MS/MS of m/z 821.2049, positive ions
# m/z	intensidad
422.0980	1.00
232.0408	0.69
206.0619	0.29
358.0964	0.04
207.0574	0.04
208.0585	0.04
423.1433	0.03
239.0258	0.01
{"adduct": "[2M+Na]+", "neutral_mass": "399.1075", "formula": "C20H21N3O2S2", "fragments": "232.0408 C10H11NNaO2S+; 207.0574 C8H12N2NaOS+; 206.0619 C9H13NNaOS+", "smiles": "c1(NC(=O)NC(CS(C)=O)c2ccccc2)ncc(-c2ccccc2C)s1", "instrument": "Bruker timsTOF Pro 2", "collision_energy": "40 eV", "ccs": "283.9"}
